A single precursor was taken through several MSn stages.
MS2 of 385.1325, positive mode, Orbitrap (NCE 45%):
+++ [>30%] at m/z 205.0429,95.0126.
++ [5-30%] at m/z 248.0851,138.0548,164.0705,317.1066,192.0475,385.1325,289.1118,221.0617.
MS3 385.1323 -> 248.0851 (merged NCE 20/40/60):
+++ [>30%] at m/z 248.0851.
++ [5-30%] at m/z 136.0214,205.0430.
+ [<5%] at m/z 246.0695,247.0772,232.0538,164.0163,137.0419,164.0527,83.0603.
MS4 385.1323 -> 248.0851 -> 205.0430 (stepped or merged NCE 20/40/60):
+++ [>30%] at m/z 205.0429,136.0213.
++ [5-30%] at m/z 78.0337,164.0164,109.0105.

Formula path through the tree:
C19H21N4O3S+ -(C7H7NO2)-> C12H14N3OS+ -(C2H5N)-> C10H9N2OS+
adduct	[M+H]+
formula	C19H20N4O3S
smiles	Cn1c(N2CCN(C(=O)c3ccco3)CC2)nc2sc3c(c2c1=O)CCC3
